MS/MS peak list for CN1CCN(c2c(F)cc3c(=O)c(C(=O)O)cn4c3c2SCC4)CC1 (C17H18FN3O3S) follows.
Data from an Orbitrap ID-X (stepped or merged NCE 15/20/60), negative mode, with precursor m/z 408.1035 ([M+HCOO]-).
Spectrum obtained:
**Abundant (over 30%)** 44.9977 [CHO2-]
**Less abundant (5 to 30%)** 162.0352, 318.1071 [C16H17FN3OS-], 362.0964 [C17H17FN3O3S-]
